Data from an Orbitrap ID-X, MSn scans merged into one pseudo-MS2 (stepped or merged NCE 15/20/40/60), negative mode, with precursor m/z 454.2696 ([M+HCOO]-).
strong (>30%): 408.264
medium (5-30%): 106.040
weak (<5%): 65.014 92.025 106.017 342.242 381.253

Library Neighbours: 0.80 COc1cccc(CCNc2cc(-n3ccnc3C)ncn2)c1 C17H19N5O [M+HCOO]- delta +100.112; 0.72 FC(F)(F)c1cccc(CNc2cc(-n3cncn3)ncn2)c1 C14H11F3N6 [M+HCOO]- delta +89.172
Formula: C25H35N3O2
Fragments: 408.264 C25H34N3O2-; 106.040 C5H4N3-; 65.014 C3HN2-
Smiles: CC1(O)CCC2C(CCC3C2CCC2(C)C(C(=O)Cn4cc(C#N)cn4)CCC32)C1
Name: Zuranolone
